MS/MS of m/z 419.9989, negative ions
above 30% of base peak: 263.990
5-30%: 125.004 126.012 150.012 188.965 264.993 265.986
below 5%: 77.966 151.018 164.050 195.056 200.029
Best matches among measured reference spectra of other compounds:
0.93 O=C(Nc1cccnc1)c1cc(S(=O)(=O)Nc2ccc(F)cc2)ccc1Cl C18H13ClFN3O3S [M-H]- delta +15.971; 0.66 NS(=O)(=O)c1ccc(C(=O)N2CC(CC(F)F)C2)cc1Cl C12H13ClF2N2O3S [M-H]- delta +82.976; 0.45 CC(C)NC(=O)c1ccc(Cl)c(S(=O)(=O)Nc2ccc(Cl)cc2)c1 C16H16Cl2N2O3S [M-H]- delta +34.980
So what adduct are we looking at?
[M-H]-
Neutral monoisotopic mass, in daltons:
421.0055
Candidate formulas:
C18H13Cl2N3O3S (+1.7 ppm), C13H12FN3O8S2 (+2.8 ppm), C13H13ClN3O9P (-3.8 ppm); 265 CHNOPSFCl formulas within 10 ppm
What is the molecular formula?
C18H13Cl2N3O3S
Exercise: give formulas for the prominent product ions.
263.990 C12H7ClNO2S-; 126.012 C6H5ClN-
Elucidated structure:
O=C(Nc1cccnc1)c1cc(S(=O)(=O)Nc2ccc(Cl)cc2)ccc1Cl
Which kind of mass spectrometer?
Bruker timsTOF Pro 2
Energy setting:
60 eV
CCS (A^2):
189.4
